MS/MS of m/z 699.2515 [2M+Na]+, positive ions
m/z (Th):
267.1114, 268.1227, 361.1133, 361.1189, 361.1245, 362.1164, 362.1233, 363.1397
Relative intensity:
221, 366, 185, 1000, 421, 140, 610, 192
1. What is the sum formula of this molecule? C16H22N2O4S
2. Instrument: Bruker timsTOF Pro 2
3. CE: stepped 20/40/60 eV
4. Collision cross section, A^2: 247.5
